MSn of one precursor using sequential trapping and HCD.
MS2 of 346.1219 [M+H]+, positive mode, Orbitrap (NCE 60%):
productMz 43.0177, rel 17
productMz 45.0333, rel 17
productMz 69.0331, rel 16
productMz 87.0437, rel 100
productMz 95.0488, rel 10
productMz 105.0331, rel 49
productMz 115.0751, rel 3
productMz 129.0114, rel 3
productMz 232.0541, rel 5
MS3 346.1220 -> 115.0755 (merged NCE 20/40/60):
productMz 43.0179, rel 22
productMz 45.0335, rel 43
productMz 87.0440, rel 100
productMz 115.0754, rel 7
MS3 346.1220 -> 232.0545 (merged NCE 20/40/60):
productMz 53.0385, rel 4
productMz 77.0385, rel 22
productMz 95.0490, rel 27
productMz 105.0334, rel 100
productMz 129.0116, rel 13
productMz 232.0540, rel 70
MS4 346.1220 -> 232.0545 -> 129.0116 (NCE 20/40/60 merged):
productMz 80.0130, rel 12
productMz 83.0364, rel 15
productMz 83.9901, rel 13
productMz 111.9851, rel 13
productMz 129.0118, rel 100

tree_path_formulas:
C17H20N3O3S+ -(C11H9N3OS)-> C6H11O2+
C17H20N3O3S+ -(C6H10O2)-> C11H10N3OS+
formula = C17H19N3O3S
smiles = CCOC(=O)CCCSc1ccc(NC(=O)c2ccccc2)nn1
